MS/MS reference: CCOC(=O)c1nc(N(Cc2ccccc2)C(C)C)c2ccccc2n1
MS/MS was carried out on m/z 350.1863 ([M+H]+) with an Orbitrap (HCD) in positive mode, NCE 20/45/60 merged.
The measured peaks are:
91.0539 100 C7H7+
208.0869 13 C13H10N3+
234.1026 13 C15H12N3+
236.1182 9 C15H14N3+
252.1132 6 C15H14N3O+
276.1499 4 C18H18N3+
278.1655 3 C18H20N3+
308.1397 6 C18H18N3O2+
350.1862 87 C21H24N3O2+
